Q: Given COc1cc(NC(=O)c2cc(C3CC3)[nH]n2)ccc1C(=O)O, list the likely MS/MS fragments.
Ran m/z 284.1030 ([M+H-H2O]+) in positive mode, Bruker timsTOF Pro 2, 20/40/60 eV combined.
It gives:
284.103 = 100, 135.055 = 49, 150.055 = 38, 151.039 = 31, 77.038 = 24, 107.037 = 7, 79.042 = 4, 108.021 = 4, 176.035 = 4, 92.049 = 3
